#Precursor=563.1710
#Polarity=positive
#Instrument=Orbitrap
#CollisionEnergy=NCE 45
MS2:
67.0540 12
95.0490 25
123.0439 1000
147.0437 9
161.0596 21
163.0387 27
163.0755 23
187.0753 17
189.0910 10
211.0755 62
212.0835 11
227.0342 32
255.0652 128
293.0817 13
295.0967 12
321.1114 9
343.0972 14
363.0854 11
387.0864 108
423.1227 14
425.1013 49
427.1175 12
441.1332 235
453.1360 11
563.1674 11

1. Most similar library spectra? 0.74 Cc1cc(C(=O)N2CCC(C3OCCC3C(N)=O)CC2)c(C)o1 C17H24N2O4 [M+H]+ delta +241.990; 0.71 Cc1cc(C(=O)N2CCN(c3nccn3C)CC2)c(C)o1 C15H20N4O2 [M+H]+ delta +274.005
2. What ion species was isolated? [M+H]+
3. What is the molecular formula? C34H26O8
4. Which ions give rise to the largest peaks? 441.1332 C27H21O6+, 425.1013 C26H17O6+, 387.0864 C23H15O6+, 255.0652 C15H11O4+, 227.0342 C13H7O4+, 211.0755 C14H11O2+, 123.0439 C7H7O2+
5. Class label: Phenylpropanoids and polyketides / 2-arylbenzofuran flavonoids
6. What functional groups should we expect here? phenol; benzene ring; furan
7. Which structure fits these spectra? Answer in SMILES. CC1=CC2c3c(O)cc(-c4cc5ccc(O)cc5o4)cc3OC3(c4ccc(O)cc4O)Oc4cc(O)ccc4C(C1)C23
8. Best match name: Albanol A
9. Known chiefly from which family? Moraceae
